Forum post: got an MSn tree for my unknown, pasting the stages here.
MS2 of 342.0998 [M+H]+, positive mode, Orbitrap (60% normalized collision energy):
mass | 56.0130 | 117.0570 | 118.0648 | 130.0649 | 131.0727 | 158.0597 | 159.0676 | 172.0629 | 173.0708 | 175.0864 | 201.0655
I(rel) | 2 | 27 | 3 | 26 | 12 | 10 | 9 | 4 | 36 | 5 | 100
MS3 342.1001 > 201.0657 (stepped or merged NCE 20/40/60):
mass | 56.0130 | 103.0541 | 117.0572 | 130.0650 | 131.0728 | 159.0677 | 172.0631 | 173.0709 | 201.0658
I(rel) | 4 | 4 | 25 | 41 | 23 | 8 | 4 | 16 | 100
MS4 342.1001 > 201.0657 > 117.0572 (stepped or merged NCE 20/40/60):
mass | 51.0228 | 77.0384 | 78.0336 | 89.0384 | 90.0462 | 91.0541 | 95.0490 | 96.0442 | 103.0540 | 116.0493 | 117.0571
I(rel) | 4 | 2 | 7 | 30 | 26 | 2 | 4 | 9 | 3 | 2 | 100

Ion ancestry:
C18H17ClN3O2+ -(C7H8ClN)-> C11H9N2O2+ -(C3H2NO2)-> C8H7N+
{"formula": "C18H16ClN3O2", "smiles": "O=C(NCc1ccc(Cl)cc1)NCc1ccc(-c2ccoc2)nc1"}
